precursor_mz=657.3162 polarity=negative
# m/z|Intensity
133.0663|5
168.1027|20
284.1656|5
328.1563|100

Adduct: [2M-H]-
Formula: C19H23NO4
Fragments: 328.1563 C19H22NO4-; 284.1656 C18H22NO2-; 168.1027 C9H14NO2-; 133.0663 C9H9O-
Rdbe: 9
Smiles: O=C(C1CCOc2ccccc21)N1CC2CCCCC2(C(=O)O)C1
Instrument: Bruker timsTOF Pro 2
Collision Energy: 20/40/60 eV combined
Ccs: 257.0
